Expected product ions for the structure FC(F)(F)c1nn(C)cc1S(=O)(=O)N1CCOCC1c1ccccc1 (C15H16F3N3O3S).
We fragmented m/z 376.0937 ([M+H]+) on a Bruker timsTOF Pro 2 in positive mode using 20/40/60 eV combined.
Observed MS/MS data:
w [up to 5%]: m/z 149.0318, 210.9977, 214.9894, 132.0803
m [5 to 30%]: m/z 216.0241, 146.0283, 236.0309, 190.0088, 163.0992, 165.0265, 170.0036
s [over 30%]: m/z 212.9943, 256.0369
Ion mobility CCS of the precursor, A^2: 164.4
